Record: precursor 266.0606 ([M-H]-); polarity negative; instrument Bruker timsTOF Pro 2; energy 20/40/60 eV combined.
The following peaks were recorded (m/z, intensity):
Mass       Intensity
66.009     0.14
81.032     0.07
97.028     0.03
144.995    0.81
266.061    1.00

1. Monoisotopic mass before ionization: 267.0678
2. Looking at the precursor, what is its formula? C11H12N3O3S-
3. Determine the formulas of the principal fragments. 66.009 C2N3-
4. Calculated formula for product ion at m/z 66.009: C2N3-
5. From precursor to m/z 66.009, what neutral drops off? C9H12O3S
6. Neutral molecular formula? C11H13N3O3S
7. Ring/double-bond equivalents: 7
8. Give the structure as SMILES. COc1cccc(CS(=O)(=O)c2nnc(C)[nH]2)c1
